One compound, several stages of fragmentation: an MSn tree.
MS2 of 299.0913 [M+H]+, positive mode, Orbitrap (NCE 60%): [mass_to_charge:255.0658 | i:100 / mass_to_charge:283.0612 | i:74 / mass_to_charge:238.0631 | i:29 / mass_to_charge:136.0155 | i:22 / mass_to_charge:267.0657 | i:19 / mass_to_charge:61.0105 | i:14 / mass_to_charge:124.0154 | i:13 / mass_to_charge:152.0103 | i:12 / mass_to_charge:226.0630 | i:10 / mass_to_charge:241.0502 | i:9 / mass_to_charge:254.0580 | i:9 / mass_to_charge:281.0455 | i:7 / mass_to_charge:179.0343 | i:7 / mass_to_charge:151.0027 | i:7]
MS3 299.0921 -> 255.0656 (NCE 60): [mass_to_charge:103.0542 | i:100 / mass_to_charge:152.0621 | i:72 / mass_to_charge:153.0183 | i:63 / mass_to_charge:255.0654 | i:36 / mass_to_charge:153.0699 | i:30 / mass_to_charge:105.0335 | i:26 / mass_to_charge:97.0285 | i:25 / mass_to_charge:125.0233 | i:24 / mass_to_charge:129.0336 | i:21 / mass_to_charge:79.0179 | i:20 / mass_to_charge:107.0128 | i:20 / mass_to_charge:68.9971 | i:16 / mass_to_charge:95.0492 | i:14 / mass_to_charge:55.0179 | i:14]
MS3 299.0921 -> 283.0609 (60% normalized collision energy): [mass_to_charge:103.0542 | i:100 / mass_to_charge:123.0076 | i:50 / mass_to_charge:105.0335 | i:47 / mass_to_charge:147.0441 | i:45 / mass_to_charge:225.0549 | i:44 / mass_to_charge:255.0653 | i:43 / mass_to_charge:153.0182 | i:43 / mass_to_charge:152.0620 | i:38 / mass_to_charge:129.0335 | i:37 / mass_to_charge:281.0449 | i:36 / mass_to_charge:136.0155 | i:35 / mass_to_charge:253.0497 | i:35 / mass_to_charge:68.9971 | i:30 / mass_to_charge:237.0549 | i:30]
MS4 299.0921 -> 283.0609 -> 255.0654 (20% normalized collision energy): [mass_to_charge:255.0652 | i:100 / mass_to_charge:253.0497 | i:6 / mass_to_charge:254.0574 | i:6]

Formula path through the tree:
C17H15O5+ -(C2H4O)-> C15H11O4+
C17H15O5+ -(CH4)-> C16H11O5+ -(CO)-> C15H11O4+
1. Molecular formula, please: C17H14O5
2. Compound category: Flavonoids / O-methylated flavonoids
3. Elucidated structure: COc1cc(O)c2c(=O)cc(-c3ccccc3)oc2c1OC
4. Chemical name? Moslosooflavone
